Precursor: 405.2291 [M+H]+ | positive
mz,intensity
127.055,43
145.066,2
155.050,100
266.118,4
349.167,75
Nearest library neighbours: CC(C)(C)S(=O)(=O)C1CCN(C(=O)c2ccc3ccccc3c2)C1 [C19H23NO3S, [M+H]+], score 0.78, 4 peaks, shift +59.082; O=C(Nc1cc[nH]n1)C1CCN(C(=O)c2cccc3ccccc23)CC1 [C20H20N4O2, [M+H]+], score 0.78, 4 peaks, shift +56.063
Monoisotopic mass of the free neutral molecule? 404.2212
Formulas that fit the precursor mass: C24H28N4O2 (+1.5 ppm), C14H29FN10OS (-3.0 ppm), C12H32N6O9 (-3.1 ppm); 77 CHNOPSFCl formulas within 10 ppm
Formula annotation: C24H28N4O2
For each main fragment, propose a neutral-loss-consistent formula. 349.167 C20H21N4O2+; 266.118 C17H16NO2+; 155.050 C11H7O+; 127.055 C10H7+
Best-matching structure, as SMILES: CC(C)(C)n1ccc(NC(=O)C2CCN(C(=O)c3cccc4ccccc34)CC2)n1
MS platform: Bruker timsTOF Pro 2
CE: stepped 20/40/60 eV
CCS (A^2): 198.3
